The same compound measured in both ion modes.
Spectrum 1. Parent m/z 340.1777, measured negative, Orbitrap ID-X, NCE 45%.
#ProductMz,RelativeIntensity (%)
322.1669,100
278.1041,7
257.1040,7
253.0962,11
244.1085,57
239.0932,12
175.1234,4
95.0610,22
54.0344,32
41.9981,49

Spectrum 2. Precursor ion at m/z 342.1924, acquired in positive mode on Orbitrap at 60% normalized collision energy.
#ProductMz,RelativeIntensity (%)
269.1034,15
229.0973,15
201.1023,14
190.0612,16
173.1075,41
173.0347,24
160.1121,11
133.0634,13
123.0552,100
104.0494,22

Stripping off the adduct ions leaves 341.1850 from 340.1777 as [M-H]-; 341.1851 from 342.1924 as [M+H]+.
{"formula": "C18H23N5O2", "fragments": "from the [M+H]+ precursor, 190.0612 C9H8N3O2+, 173.1075 C11H13N2+, 173.0347 C9H5N2O2+, 123.0552 C6H7N2O+, 104.0494 C7H6N+", "smiles": "Cc1cc(C(=O)Nc2ccc(C(N)=O)c(N3CCCCC3)c2)n(C)n1"}
